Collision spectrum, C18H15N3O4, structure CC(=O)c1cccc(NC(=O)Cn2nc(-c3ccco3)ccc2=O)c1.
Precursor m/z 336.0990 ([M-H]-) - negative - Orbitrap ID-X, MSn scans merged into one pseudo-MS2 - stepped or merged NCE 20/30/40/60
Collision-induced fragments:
41.0031 = 5% C2HO-; 41.9983 = 9% CNO-; 90.0349 = 21% C6H4N-; 93.0220 = 24% C5H3NO-; 118.0299 = 16% C7H4NO-; 119.0377 = 20% C7H5NO-; 120.0454 = 6% C7H6NO-; 146.0247 = 8% C8H4NO2-; 147.0325 = 100% C8H5NO2-; 148.0401 = 4% C8H6NO2-; 175.0503 = 68%; 336.0977 = 3% C18H14N3O4-
